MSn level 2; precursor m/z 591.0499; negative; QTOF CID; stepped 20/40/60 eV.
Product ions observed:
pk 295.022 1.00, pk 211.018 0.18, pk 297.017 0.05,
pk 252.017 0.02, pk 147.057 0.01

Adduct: [2M-H]-
Neutral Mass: 296.0289
Precursor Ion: C24H23N4O6S4-
Fragments: 295.022 C12H11N2O3S2-; 211.018 C8H7N2O3S-
Formula: C12H12N2O3S2
Rdbe: 8
Groups: amide, sulfonamide, benzene ring, thiophene
Smiles: Cc1ccc(NC(=O)c2ccsc2)cc1S(N)(=O)=O
